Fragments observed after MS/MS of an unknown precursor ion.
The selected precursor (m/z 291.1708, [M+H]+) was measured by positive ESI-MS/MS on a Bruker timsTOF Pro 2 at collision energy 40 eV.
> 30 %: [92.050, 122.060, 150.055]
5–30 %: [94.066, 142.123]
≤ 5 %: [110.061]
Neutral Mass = 290.1630
Formula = C16H22N2O3
Smiles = Cc1cccn(CC(=O)N2CCC3(CCCOC3)C2)c1=O
Name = 3-methyl-1-(2-{7-oxa-2-azaspiro[4.5]decan-2-yl}-2-oxoethyl)-1,2-dihydropyridin-2-one
